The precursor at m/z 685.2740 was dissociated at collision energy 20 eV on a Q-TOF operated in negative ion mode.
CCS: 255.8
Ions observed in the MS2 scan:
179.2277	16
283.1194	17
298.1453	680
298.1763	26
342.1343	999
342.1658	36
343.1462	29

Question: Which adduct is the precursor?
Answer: [2M-H]-
Question: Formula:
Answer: C19H21NO5
Question: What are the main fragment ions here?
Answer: 342.1343 C19H20NO5-; 298.1453 C18H20NO3-
Question: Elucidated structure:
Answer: COc1ccc(C(NC(=O)c2ccc(C)cc2C)C(=O)O)c(OC)c1
